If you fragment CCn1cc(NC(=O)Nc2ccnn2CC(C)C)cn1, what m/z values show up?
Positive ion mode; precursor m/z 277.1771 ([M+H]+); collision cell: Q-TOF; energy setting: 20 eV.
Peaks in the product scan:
84.056 [0.160]
110.035 [0.215]
112.087 [0.829]
138.066 [0.066]
140.119 [0.247]
166.098 [1.000]
221.115 [0.461]
277.178 [0.664]
